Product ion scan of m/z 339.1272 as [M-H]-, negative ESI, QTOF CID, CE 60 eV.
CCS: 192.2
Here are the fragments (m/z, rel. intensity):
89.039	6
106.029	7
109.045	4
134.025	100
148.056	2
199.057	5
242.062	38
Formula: C18H17FN4O2
Molecular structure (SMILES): Cc1ccc(C(=O)Nc2cccc(OCCn3cncn3)c2)cc1F
